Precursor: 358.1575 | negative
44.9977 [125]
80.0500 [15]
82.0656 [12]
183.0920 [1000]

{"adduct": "[M+HCOO]-", "candidate_formulas": "C12H28ClN3O2S (+0.7 ppm), C18H20FN3O (+0.8 ppm), C20H24ClN (-1.4 ppm), C15H21F2N3O2 (-2.8 ppm); 13 CHNOPSFCl formulas within 5 ppm", "formula": "C18H20FN3O", "fragments": "183.0920 C12H11N2-", "smiles": "Cc1cc(NC(=O)NC2CC(C)(F)C2)ccc1-c1ccncc1", "instrument": "Orbitrap ID-X", "collision_energy": "NCE 60%"}
